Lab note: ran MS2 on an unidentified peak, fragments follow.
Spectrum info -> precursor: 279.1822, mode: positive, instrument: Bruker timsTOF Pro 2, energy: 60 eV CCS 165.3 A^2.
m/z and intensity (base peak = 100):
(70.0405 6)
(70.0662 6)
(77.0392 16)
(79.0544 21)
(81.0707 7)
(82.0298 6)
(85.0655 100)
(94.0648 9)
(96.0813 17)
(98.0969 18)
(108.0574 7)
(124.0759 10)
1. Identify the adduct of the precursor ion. [M+H]+
2. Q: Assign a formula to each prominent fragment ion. 98.0969 C6H12N+; 96.0813 C6H10N+; 85.0655 C5H9O+; 79.0544 C6H7+; 77.0392 C6H5+
3. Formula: C14H22N4O2
4. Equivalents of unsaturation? 6
5. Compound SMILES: COC1(C(=O)N2CCCC(Cn3cncn3)C2)CCC1
